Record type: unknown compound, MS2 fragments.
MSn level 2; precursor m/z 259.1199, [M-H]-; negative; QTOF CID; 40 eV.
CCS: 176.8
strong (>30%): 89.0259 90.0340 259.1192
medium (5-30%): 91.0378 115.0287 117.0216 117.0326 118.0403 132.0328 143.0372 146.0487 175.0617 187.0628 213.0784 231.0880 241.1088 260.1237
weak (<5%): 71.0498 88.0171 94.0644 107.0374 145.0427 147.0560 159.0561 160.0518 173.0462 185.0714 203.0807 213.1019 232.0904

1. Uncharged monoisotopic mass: 260.1273
2. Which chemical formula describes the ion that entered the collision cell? C13H15N4O2-
3. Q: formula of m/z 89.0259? C6H3N-
4. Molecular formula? C13H16N4O2
5. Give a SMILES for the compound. CCC1(O)CCN(C(=O)c2ccc3[nH]nnc3c2)C1
